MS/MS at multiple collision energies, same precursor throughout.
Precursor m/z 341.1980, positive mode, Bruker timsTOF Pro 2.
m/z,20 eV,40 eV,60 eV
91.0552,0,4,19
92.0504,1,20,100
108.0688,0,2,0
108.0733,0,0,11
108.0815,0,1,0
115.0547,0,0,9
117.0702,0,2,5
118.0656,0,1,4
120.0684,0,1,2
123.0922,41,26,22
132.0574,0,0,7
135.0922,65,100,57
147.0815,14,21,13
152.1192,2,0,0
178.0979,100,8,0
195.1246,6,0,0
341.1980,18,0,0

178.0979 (C9H12N3O+) rules the low-energy spectrum, and 92.0504 (C6H6N+) rules the high-energy one.
Adduct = [M+H]+
Formula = C19H24N4O2
Smiles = COc1cccc2c1CCC2NC(=O)NCc1cccnc1N(C)C
